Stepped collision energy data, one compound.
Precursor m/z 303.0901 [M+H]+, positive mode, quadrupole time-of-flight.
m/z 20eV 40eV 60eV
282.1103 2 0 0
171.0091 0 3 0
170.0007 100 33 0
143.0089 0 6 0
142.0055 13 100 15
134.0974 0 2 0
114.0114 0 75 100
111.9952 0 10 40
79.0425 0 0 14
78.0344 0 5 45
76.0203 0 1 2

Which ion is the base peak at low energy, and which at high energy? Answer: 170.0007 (C7H5ClNO2+) and 114.0114 (C5H5ClN+), respectively.
Q: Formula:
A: C16H15ClN2O2
Q: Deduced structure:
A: c12ccccc1CCCN2C(=O)Cn1cc(Cl)ccc1=O
